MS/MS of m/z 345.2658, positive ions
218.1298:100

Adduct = [M+H]+
Neutral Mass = 344.2576
Formula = C20H32N4O
Smiles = CC(C)N(CC1CCC1)C(=O)NCC1CCN(c2ccncc2)CC1
Instrument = Bruker timsTOF Pro 2
Collision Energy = 40 eV
Ccs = 194.0
